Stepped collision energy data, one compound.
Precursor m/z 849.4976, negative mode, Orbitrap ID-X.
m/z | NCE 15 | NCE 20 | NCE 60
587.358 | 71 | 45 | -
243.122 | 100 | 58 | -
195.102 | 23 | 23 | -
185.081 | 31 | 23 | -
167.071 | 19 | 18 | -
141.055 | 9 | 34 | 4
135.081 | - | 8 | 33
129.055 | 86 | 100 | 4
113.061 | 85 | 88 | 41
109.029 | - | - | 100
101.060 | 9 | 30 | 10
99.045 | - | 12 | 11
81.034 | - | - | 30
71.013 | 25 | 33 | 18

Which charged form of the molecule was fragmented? [M+HCOO]-. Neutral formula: C45H72O12. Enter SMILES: O=C1C=CC(C)C(O)C(C)C(=O)C(C)C(O)C(C)C(=O)C(C)(O)C(O)C(C)CC=CC=CC(CC)CCC2OC3(OC(CC(C)O)C(C)CC3=O)C(C)C(O1)C2C. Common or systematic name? Oligomycin B. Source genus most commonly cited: Streptomyces.
